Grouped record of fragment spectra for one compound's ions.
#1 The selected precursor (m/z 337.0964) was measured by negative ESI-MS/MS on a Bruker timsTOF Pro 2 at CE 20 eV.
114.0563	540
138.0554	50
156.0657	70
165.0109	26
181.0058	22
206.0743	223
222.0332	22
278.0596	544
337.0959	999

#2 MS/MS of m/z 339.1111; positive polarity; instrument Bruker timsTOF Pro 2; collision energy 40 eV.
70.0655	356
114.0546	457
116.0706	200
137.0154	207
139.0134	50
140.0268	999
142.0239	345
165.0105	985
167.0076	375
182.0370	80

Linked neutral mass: 338.1037 from 337.0964 as [M-H]-, 338.1038 from 339.1111 as [M+H]+
Formula	C16H19ClN2O4
Fragments	from the [M-H]- precursor, 278.0596 C14H13ClNO3-; 206.0743 C12H13ClN-; 156.0657 C7H10NO3-; 138.0554 C7H8NO2-; 114.0563 C5H8NO2-
Smiles	CC(=O)NC(CC(=O)N1CCCC1C(=O)O)c1ccc(Cl)cc1
